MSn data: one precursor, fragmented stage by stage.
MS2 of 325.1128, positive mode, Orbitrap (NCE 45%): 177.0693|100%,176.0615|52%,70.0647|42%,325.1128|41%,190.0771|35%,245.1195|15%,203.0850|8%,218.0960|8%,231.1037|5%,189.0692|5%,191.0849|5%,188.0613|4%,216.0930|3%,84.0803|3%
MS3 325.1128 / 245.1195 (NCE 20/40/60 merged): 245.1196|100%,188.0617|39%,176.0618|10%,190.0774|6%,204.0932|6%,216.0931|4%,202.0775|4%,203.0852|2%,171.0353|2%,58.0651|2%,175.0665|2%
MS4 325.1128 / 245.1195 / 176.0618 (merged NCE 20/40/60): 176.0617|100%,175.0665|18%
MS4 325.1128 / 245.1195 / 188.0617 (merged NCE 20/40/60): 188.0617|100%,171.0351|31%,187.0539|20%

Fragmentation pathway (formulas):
C14H18FN4O2S+, minus CH4O2S gives C13H14FN4+, minus C4H7N gives C9H7FN3+
C14H18FN4O2S+, minus CH4O2S gives C13H14FN4+, minus C3H7N gives C10H7FN3+
adduct: [M+H]+
formula: C14H17FN4O2S
smiles: CN(C1CCN(c2ncnc3ccc(F)cc23)C1)S(C)(=O)=O
name: N-[1-(6-fluoroquinazolin-4-yl)pyrrolidin-3-yl]-N-methylmethanesulfonamide
